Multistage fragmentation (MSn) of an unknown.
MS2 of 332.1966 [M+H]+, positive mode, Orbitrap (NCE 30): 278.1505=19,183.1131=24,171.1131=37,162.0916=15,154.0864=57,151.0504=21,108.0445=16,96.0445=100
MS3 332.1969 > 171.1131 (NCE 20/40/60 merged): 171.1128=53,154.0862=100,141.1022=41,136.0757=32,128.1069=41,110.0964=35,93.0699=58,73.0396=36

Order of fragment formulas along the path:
C18H26N3O3+ -(C10H11NO)-> C8H15N2O2+
{"formula": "C18H25N3O3", "name": "N-{[6-(cyclopropylmethoxy)pyridin-3-yl]methyl}-1-oxa-7-azaspiro[3.5]nonane-7-carboxamide", "smiles": "O=C(NCc1ccc(OCC2CC2)nc1)N1CCC2(CCO2)CC1"}
